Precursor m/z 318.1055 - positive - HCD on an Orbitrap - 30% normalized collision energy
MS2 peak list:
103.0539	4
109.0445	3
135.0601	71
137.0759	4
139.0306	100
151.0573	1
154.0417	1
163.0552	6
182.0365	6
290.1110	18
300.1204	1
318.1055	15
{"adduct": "[M+H]+", "formula": "C18H17ClFNO", "groups": "amide, benzene ring, aryl fluoride, aryl chloride", "smiles": "O=C(NCCc1ccc(Cl)cc1)C1(c2ccc(F)cc2)CC1"}
